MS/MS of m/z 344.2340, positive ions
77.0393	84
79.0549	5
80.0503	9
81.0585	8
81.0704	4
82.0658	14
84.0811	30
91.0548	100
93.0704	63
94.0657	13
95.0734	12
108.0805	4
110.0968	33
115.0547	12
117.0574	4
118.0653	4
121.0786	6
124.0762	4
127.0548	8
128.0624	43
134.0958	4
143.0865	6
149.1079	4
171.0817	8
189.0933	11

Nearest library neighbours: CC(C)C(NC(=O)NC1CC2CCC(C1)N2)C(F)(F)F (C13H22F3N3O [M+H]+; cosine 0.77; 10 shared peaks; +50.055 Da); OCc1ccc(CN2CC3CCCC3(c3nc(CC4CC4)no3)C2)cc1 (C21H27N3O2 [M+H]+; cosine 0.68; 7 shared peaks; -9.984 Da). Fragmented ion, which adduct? [M+H]+. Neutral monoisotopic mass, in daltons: 343.2260. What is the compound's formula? C20H29N3O2. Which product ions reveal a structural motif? 84.0811 = tetrahydropyridinium (piperidine type), 77.0393 = phenyl. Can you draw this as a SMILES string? COc1cccc(NC2CCN(C(=O)C3(N)CC4(CCC4)C3)CC2)c1. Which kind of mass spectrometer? Bruker timsTOF Pro 2. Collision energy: 60 eV. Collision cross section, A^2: 187.6.
